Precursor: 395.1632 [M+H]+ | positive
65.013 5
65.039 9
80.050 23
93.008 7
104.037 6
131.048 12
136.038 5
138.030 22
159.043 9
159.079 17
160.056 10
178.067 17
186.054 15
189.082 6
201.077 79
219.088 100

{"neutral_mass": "394.1554", "formula": "C20H19FN6O2", "precursor_ion": "C20H20FN6O2+", "name": "Nanatinostat", "smiles": "c1nc(N2CC3C(C2)C3NCc2ccc3cc(F)ccc3n2)ncc1C(=O)NO", "instrument": "Orbitrap ID-X, MSn scans merged into one pseudo-MS2", "collision_energy": "stepped or merged NCE 15/20/40/60"}
